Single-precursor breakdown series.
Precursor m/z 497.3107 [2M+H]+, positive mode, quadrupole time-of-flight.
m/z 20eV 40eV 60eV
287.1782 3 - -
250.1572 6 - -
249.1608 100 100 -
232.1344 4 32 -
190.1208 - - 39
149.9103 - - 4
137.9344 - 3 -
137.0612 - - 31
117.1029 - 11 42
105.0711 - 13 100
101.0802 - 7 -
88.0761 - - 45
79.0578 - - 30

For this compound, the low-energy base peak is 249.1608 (C14H21N2O2+) and the high-energy base peak is 105.0711 (C8H9+).
From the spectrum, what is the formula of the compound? C14H20N2O2. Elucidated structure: Cc1cccc(CC(=O)N2CCOC(CN)C2)c1.
